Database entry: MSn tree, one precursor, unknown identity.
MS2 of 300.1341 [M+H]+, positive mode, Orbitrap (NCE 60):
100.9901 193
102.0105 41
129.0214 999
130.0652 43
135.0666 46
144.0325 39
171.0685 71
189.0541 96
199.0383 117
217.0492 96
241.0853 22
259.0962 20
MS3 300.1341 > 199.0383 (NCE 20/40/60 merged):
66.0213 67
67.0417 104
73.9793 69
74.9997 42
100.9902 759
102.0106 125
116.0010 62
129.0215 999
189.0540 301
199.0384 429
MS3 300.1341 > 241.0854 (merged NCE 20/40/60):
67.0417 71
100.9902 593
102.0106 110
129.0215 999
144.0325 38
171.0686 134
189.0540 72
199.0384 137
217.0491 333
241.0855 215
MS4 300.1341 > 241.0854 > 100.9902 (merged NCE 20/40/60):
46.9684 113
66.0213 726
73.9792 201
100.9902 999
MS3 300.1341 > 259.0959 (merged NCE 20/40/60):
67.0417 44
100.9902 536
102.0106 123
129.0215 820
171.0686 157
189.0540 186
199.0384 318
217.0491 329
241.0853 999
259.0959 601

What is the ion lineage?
C11H19ClN7O+ -(C4H11N3)-> C7H8ClN4O+
C11H19ClN7O+ -(CH5N3)-> C10H14ClN4O+
C11H19ClN7O+ -(C3H5)-> C8H14ClN7O+
Q: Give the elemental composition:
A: C11H18ClN7O
Q: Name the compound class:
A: Organoheterocyclic compounds > Diazines > Pyrazines
Q: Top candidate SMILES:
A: CCN(c1nc(N)c(C(=O)N=C(N)N)nc1Cl)C(C)C
Q: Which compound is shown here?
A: EIPA
